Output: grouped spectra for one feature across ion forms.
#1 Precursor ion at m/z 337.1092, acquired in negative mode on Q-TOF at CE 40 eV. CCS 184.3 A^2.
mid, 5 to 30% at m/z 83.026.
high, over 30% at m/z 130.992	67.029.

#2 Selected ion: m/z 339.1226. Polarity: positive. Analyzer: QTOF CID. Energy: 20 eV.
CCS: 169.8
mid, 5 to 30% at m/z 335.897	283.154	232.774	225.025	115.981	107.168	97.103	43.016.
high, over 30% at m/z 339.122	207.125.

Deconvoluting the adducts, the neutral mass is 338.1165 from 337.1092 as [M-H]-; 338.1153 from 339.1226 as [M+H]+.
formula: C13H18N6O3S
fragments: from the [M+H]+ precursor, 207.125 C10H15N4O+; 115.981 C3H2NO2S+
smiles: S(=O)(=O)(NC1CCCN(c2cc(C)nn2C)C1=O)c1c[nH]cn1
